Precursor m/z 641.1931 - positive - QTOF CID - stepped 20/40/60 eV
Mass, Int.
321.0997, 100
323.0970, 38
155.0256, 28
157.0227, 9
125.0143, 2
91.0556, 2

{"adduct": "[2M+H]+", "formula": "C16H17ClN2O3", "precursor_ion": "C32H35Cl2N4O6+", "smiles": "COc1ccc(Cl)cc1CN(C)C(=O)c1ccn(C)c(=O)c1", "name": "N-[(5-chloro-2-methoxyphenyl)methyl]-N,1-dimethyl-2-oxo-1,2-dihydropyridine-4-carboxamide"}
